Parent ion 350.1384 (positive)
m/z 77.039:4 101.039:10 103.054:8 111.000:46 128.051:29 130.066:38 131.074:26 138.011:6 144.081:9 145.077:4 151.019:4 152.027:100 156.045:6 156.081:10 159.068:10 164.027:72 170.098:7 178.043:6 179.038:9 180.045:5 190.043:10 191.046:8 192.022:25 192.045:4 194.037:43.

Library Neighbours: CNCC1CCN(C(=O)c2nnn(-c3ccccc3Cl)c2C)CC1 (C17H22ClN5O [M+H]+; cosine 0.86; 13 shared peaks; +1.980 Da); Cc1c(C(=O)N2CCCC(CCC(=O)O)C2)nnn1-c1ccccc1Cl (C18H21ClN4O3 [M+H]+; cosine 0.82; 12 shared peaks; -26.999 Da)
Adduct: [M+H]+
Neutral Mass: 349.1306
Formula: C16H20ClN5O2
Precursor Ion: C16H21ClN5O2+
Fragments: 111.000 C6H4Cl+, 77.039 C6H5+
Rdbe: 9
Smiles: n1(-c2ccccc2Cl)nnc(C(=O)N2CCCOC(CN)C2)c1C
Instrument: Bruker timsTOF Pro 2
Collision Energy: 60 eV
Ccs: 183.0
